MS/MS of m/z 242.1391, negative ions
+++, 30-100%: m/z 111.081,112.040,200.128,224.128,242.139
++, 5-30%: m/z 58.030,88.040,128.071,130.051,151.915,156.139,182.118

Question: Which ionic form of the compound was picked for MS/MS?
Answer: [M-H]-
Question: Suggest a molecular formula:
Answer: C12H21NO4
Question: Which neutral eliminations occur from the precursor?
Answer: H2O (water) to 224.128, C2H2O (ketene) to 200.128
Question: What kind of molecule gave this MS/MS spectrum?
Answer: Fatty Acyls / Fatty acids and conjugates
Question: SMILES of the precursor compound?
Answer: C(CCCC(=O)C(C)NC(C)=O)C(C)C(=O)O
Question: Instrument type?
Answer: Orbitrap ID-X
Question: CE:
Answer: 30% (normalized)
